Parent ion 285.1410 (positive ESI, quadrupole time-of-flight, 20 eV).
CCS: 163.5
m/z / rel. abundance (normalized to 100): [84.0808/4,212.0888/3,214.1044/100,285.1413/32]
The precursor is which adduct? [M+H]+. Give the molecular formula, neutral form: C14H18F2N2O2. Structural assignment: C1CC(Oc2ccc(F)cc2F)CCN1C(=O)C(C)N. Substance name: 2-amino-1-[4-(2,4-difluorophenoxy)piperidin-1-yl]propan-1-one.
